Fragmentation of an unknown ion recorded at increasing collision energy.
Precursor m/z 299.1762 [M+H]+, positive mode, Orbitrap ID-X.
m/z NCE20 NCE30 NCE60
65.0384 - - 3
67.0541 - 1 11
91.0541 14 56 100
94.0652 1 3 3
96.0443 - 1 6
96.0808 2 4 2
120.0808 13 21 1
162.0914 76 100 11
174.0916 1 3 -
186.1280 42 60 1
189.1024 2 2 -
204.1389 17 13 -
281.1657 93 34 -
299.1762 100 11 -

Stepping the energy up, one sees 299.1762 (C18H23N2O2+) lose its lead to 91.0541 (C7H7+).
List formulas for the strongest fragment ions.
281.1657 C18H21N2O+; 204.1389 C13H18NO+; 186.1280 C13H16N+; 162.0914 C10H12NO+; 120.0808 C8H10N+; 91.0541 C7H7+; 67.0541 C5H7+
Determine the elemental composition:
C18H22N2O2
Give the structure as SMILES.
O=c1ccccn1CC1(O)CCN(Cc2ccccc2)CC1
